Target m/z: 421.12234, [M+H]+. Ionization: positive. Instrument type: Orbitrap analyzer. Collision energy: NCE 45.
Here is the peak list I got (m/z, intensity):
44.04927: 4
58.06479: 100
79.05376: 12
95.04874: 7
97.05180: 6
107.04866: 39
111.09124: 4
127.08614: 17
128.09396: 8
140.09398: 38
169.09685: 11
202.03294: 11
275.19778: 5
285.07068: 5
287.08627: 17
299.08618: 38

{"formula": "C20H21FN2O5S", "smiles": "O=C(COc1ccccc1)N1CC2CN(S(=O)(=O)c3ccc(F)cc3)CC(C1)O2"}
